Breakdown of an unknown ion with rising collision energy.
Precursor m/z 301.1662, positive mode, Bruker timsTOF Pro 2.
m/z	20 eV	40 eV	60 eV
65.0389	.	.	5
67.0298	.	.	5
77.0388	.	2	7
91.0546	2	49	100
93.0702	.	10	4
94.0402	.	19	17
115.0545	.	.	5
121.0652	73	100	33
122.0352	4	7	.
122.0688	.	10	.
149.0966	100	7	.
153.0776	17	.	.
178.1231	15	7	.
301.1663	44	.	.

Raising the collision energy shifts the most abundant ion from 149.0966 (C10H13O+) to 91.0546 (C7H7+).
Question: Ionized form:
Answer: [M+H]+
Question: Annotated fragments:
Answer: 178.1231 C11H16NO+, 153.0776 C6H9N4O+, 149.0966 C10H13O+, 121.0652 C8H9O+, 94.0402 C4H4N3+, 91.0546 C7H7+
Question: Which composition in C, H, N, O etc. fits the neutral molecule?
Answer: C16H20N4O2
Question: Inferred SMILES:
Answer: c1(N)nccnc1C(=O)N(C)C(C)Cc1ccccc1OC
